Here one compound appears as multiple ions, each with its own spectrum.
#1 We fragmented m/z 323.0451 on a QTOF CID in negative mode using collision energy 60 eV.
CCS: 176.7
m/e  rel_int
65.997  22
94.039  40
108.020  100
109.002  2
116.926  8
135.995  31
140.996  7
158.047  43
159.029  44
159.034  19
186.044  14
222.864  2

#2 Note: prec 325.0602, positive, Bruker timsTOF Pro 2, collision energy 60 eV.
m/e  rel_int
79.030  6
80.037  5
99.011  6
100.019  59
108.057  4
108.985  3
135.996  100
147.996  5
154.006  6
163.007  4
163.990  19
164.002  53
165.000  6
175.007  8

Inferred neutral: 324.0524 from 323.0451 as [M-H]-; 324.0529 from 325.0602 as [M+H]+
1. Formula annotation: C15H9ClN6O
2. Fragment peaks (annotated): from the [M+H]+ precursor, 165.000 C8H4ClNO+, 163.990 C8H3ClNO+, 135.996 C7H3ClN+, 100.019 C7H2N+, 79.030 C4H3N2+
3. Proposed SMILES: N#Cc1ccc(C(=O)Nc2cnn(-c3ncccn3)c2)cc1Cl
